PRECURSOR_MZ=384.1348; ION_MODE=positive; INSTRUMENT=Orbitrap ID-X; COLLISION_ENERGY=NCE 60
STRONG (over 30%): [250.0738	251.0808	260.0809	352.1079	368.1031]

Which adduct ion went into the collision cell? [M+H]+. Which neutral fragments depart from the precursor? CH4O (methanol) to 352.1079. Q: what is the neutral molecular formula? C23H17N3O3. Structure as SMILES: COc1cccc(N=c2oc3cc(O)ccc3cc2-c2nc3ccccc3[nH]2)c1. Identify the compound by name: (2Z)-3-(1H-benzimidazol-2-yl)-2-[(3-methoxyphenyl)imino]-2H-chromen-7-ol.
